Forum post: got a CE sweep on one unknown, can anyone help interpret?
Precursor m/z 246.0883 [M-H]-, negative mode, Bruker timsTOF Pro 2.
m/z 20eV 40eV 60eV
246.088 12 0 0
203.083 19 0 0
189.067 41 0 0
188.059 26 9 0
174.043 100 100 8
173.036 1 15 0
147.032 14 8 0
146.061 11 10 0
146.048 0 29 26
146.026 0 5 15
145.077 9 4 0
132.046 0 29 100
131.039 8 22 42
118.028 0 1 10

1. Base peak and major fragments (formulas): 203.083 C11H11N2O2-, 189.067 C10H9N2O2-, 188.059 C10H8N2O2-, 174.043 C9H6N2O2-, 173.036 C9H5N2O2-, 146.048 C8H6N2O-, 146.026 C8H4NO2-
2. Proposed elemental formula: C12H13N3O3
3. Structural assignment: CNC(=O)Cc1noc(-c2cccc(O)c2C)n1
